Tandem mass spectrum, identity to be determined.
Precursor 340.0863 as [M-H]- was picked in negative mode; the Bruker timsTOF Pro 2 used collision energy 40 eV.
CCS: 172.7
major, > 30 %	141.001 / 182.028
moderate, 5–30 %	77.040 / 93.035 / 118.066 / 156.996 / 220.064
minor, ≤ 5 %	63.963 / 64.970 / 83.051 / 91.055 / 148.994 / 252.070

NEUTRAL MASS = 341.0933
PRECURSOR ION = C15H18NO6S-
FRAGMENTS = 220.064 C8H14NO4S-; 182.028 C8H8NO2S-; 156.996 C6H5O3S-; 141.001 C6H5O2S-; 77.040 C6H5-
FORMULA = C15H19NO6S
RDBE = 7
SMILES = O=S(=O)(c1ccccc1C(=O)O)N1CCOC2(CCOCC2)C1
